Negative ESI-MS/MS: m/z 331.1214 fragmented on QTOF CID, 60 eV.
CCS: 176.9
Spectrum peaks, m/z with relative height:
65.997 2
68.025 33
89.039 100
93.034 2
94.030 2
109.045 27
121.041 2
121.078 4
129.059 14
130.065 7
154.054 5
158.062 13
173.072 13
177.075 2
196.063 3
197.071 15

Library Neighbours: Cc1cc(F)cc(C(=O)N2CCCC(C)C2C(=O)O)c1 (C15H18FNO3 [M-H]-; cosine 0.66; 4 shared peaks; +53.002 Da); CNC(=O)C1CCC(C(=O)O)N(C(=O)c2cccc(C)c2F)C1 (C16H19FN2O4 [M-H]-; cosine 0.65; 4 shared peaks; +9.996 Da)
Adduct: [M-H]-
Neutral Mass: 332.1285
Candidate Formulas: C16H17FN4O3 (+0.6 ppm), C9H25N4O5PS (+1.1 ppm), C11H26ClFN4S2 (+4.6 ppm), C13H23F3O4S (+5.3 ppm), C14H16F4N4O (+8.0 ppm); 65 CHNOPSFCl formulas within 10 ppm
Formula: C16H17FN4O3
Precursor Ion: C16H16FN4O3-
Fragments: 130.065 C9H8N-; 121.078 C7H9N2-; 109.045 C7H6F-; 89.039 C7H5-; 68.025 C2H2N3-
Smiles: Cc1ccc(F)c(C(=O)NC2CC(C(=O)O)CC2n2ccnn2)c1
